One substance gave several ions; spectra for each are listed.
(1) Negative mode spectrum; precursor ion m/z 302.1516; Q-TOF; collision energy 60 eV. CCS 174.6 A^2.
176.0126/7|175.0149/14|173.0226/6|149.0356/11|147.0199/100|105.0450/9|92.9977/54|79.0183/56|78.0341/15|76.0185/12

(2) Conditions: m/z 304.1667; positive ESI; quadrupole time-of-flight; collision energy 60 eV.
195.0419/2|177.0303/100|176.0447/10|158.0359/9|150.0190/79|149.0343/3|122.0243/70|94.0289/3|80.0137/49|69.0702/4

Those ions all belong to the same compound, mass 303.1589 from 302.1516 as [M-H]-, 303.1594 from 304.1667 as [M+H]+.
Formula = C16H21N3O3
Fragments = from the [M+H]+ precursor, 177.0303 C8H5N2O3+, 176.0447 C8H6N3O2+, 158.0359 C8H4N3O+, 69.0702 C5H9+
Smiles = Cc1oc2nc[nH]c(=O)c2c1C(=O)NC1CCCCCCC1
